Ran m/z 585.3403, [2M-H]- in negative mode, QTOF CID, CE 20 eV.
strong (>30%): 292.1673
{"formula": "C15H23N3O3", "fragments": "292.1673 C15H22N3O3-"}
